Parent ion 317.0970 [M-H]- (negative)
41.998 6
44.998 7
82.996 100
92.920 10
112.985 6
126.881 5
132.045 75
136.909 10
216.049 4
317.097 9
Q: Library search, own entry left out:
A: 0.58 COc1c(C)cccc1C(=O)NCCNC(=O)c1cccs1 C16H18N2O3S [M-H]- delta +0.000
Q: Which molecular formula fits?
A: C16H18N2O3S
Q: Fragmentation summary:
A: 216.049 C12H10NOS-, 132.045 C8H6NO-, 82.996 C4H3S-, 41.998 CNO-
Q: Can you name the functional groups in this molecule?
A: amide, methoxy, benzene ring, thiophene
Q: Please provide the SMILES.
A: c1(CC(=O)NCCOC)ccc(NC(=O)c2ccsc2)cc1
Q: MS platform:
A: Orbitrap ID-X
Q: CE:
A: NCE 45
